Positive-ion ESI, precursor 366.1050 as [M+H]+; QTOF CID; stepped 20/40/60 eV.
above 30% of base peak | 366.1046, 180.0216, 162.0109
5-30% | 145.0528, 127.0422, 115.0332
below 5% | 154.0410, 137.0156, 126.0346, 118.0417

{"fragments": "180.0216 C9H7ClNO+; 162.0109 C9H5ClN+; 115.0332 C4H7N2S+", "formula": "C17H20ClN3O2S", "rdbe": "9", "groups": "amide; benzene ring; morpholine; aryl chloride", "smiles": "CCc1nnsc1C(=O)N1CC(c2ccccc2Cl)OCC1(C)C"}
